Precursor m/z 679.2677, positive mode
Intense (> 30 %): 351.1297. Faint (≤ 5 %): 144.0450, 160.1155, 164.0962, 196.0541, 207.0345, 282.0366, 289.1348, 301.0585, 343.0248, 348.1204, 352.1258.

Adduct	[2M+Na]+
Formula	C16H19F3N2O2
Groups	amide, lactam, benzene ring, trifluoromethyl
Smiles	Cc1ccc(N2CCCC(NC(=O)CCC(F)(F)F)C2=O)cc1
Instrument	Bruker timsTOF Pro 2
Collision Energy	60 eV
Ccs	243.7
